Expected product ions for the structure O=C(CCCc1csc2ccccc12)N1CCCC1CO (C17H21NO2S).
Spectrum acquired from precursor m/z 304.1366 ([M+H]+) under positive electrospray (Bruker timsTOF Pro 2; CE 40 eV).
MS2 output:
Large: 102.092, 147.028, 175.059, 185.043, 203.053
Medium: 84.081, 134.020, 138.093, 142.079, 161.043, 184.035
Small: 135.027
